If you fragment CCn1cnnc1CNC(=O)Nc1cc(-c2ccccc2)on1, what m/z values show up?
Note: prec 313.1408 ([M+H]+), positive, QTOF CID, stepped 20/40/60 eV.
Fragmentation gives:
69.9932;0.06
70.0408;0.07
77.0393;0.03
82.0408;0.23
91.0549;0.06
98.0719;0.28
105.0341;0.04
110.0719;0.59
116.0501;0.12
127.0984;0.95
153.0777;1.00
161.0715;0.11
187.0507;0.37
313.1415;0.28
